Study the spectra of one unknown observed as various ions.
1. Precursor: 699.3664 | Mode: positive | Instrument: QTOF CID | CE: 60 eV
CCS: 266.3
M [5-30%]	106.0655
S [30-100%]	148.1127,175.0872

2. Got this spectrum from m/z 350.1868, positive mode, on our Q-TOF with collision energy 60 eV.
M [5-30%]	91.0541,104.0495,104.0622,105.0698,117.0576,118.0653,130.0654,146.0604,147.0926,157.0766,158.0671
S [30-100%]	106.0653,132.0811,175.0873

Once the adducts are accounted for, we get 349.1796 from 699.3664 as [2M+H]+; 349.1795 from 350.1868 as [M+H]+.
Formula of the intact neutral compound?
C21H23N3O2
Top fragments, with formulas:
from the [M+H]+ precursor, 175.0873 C10H11N2O+; 146.0604 C9H8NO+; 132.0811 C9H10N+; 117.0576 C8H7N+; 106.0653 C7H8N+
Resolved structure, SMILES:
CC1CCc2ccccc2N1C(=O)CNc1ccc2c(c1)C(=O)NCC2
